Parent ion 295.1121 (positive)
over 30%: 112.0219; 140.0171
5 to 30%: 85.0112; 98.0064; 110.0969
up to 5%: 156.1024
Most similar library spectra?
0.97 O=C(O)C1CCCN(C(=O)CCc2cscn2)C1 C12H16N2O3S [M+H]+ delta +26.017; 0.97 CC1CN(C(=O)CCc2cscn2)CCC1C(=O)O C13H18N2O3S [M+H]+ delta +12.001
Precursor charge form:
[M+H]+
Assigned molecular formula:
C14H18N2O3S
Fragmentation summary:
140.0171 C6H6NOS+; 112.0219 C5H6NS+; 110.0969 C7H12N+; 98.0064 C4H4NS+
SMILES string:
O=C(CCc1cscn1)N1CC2CCCC2C1C(=O)O
Instrument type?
Bruker timsTOF Pro 2
Which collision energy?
40 eV
